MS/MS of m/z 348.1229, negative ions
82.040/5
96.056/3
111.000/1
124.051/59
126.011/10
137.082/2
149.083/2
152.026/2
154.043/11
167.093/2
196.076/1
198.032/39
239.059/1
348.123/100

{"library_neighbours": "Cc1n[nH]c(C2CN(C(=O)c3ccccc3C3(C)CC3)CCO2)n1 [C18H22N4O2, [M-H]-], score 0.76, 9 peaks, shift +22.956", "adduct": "[M-H]-", "candidate_formulas": "C16H20ClN5O2 (-1.1 ppm), C10H21F2N3O8 (+1.4 ppm), C14H21F2N3O3S (+8.6 ppm); 70 CHNOPSFCl formulas within 10 ppm", "formula": "C16H20ClN5O2", "rdbe": "9", "smiles": "CCNc1ccc(Cl)cc1C(=O)N1CCOC(c2nc(C)n[nH]2)C1", "instrument": "Bruker timsTOF Pro 2", "collision_energy": "stepped 20/40/60 eV", "ccs": "191.4"}
